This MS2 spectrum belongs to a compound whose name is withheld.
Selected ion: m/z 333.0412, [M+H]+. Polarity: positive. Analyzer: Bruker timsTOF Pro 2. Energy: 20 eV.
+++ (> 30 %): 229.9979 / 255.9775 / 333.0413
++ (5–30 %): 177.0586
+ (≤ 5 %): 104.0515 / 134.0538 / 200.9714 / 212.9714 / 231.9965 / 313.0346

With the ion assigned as [M+H]+, the free molecule has mass 333.0412 - 1.0073 = 332.0339.
The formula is C13H15BrF2N2O (+1.0 ppm, RDBE 6).
Proposed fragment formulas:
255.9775 C10H8BrFNO+, loss of C3H8FN
229.9979 C9H10BrFN+, loss of C4H6FNO
177.0586 C10H8FNO+, loss of C3H8BrFN
Fragments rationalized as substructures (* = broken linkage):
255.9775 *C(=O)N1CCc2c(Br)ccc(F)c2C1
229.9979 *N1CCc2c(Br)ccc(F)c2C1
177.0586 *C(=O)N1CCc2c(*)ccc(F)c2C1
Result: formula C13H15BrF2N2O, SMILES c12c(F)ccc(Br)c1CCN(C(=O)NCCCF)C2
